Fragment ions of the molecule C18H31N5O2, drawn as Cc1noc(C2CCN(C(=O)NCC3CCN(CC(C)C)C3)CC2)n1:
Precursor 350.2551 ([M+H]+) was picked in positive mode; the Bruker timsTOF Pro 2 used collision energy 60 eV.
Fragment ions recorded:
82.065 702
83.024 49
84.081 301
94.066 71
95.061 29
110.060 29
125.071 29
127.087 999
138.129 98
140.144 48
151.087 68
183.150 595
Ion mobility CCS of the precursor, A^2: 185.8
